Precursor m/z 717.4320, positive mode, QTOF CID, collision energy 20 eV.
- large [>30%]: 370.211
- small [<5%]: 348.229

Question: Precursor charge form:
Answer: [2M+Na]+
Question: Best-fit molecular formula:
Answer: C19H29N3O3
